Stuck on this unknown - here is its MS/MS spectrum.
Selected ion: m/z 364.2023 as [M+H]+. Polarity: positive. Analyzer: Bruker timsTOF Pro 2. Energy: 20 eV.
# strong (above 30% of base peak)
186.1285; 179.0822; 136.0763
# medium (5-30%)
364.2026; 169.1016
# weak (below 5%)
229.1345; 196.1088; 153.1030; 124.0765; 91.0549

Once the [M+H]+ adduct is accounted for, M = 364.2023 - 1.0073 = 363.1950 Da.
10 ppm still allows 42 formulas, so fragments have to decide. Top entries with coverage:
C22H25N3O2 +1.0 ppm, 100%
C12H23F2N9O2 +2.1 ppm, 100%
C19H26FN3O3 -2.2 ppm, 100%
C19H29N3O2S -8.3 ppm, 100%
Tied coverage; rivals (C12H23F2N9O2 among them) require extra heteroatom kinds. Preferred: C22H25N3O2, +1.0 ppm, RDBE 12.
Main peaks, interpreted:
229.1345 C14H17N2O+, loss of C8H9NO
186.1285 C13H16N+, loss of C9H10N2O2
179.0822 C9H11N2O2+, loss of C13H15N
169.1016 C13H13+, loss of C9H13N3O2
136.0763 C8H10NO+, loss of C14H16N2O
91.0549 C7H7+, loss of C15H19N3O2
Proposed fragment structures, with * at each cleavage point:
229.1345 *NC(=O)N1C2C=C(c3ccccc3)CC1CC2
186.1285 *N1C2C=C(c3ccccc3)CC1CC2
179.0822 *C(=O)NCc1c(C)cc(C)[nH]c1=O
169.1016 *C1C=C(c2ccccc2)CC(*)CC1
Structure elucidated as Cc1cc(C)c(CNC(=O)N2C3C=C(c4ccccc4)CC2CC3)c(=O)[nH]1; its formula is C22H25N3O2.
